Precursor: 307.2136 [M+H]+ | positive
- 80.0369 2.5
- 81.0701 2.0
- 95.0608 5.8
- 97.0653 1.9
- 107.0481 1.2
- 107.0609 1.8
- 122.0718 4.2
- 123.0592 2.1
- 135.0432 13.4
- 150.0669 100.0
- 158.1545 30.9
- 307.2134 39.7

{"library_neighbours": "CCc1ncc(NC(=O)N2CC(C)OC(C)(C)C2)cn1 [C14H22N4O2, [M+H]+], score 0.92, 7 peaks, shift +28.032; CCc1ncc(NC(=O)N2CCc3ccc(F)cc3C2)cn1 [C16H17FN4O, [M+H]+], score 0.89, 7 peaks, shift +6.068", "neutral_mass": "306.2056", "formula": "C16H26N4O2", "fragments": "158.1545 C9H20NO+; 150.0669 C7H8N3O+; 135.0432 C8H7O2+; 122.0718 C6H8N3+; 95.0608 C5H7N2+", "groups": "urea; pyrimidine", "smiles": "CCc1ncc(NC(=O)N(CCC)CC2CCCCO2)cn1", "instrument": "Bruker timsTOF Pro 2", "collision_energy": "stepped 20/40/60 eV", "ccs": "180.1"}
